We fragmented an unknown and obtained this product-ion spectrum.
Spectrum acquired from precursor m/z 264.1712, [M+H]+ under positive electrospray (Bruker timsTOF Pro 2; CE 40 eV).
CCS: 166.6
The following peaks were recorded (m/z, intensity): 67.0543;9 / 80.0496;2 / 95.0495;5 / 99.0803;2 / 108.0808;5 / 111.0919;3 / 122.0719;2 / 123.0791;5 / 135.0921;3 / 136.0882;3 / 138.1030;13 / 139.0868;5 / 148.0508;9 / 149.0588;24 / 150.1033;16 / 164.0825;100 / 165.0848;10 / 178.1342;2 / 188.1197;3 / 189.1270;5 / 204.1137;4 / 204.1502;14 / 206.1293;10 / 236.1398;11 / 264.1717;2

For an [M+H]+ ion, the uncharged species has mass 264.1712 - 1.0073 = 263.1639 Da.
Even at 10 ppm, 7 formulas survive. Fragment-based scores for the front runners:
C7H21N9S -0.5 ppm, 18%
C14H21N3O2 +2.1 ppm, 96%
C11H22FN3O3 -2.3 ppm, 17%
C9H22ClN7 +5.3 ppm, 64%
C7H18FN9O +7.9 ppm, 87%
With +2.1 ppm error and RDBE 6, C14H21N3O2 fits the fragments better than the alternatives.
Main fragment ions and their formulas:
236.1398 C12H18N3O2+, loss of ethylene (C2H4)
204.1502 C12H18N3+, loss of C2H4O2
164.0825 C8H10N3O+, loss of C6H12O
150.1033 C8H12N3+, loss of C6H10O2
138.1030 C7H12N3+, loss of C7H10O2
Product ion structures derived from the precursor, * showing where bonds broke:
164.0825 *C(=O)Nc1cnc(C(C)C)nc1
138.1030 *Nc1cnc(C(C)C)nc1
Assigned: 1-(methoxymethyl)-N-[2-(propan-2-yl)pyrimidin-5-yl]cyclobutane-1-carboxamide / C14H21N3O2 / COCC1(C(=O)Nc2cnc(C(C)C)nc2)CCC1
